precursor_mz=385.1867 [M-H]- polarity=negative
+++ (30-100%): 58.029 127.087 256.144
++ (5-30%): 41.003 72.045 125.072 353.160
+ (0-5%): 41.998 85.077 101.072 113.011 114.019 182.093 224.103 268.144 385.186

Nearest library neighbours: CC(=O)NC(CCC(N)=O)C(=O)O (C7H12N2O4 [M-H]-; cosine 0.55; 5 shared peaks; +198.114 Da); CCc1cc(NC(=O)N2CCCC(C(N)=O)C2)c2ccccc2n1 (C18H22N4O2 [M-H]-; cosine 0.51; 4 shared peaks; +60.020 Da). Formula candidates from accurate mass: C13H23FN10O3 (+0.3 ppm), C15H27ClN8O2 (-1.5 ppm), C18H28F2N4OS (-3.1 ppm), C18H34ClF2O2P (-3.4 ppm), C20H26N4O4 (-3.7 ppm); 39 CHNOPSFCl formulas within 5 ppm. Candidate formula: C20H26N4O4. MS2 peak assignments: 256.144 C15H18N3O-; 127.087 C6H11N2O-; 72.045 C3H6NO-; 58.029 C2H4NO-; 41.003 C2HO-. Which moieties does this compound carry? ester; amide; methoxy; urea; benzene ring; indole; piperazine. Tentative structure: COC(=O)C(C)NC(=O)N1CCN(C(=O)CCc2c[nH]c3ccccc23)CC1. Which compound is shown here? (S)-methyl 2-(4-(3-(1H-indol-3-yl)propanoyl)piperazine-1-carboxamido)propanoate. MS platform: Orbitrap ID-X, MSn scans merged into one pseudo-MS2. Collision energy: stepped or merged NCE 15/20/40/60.
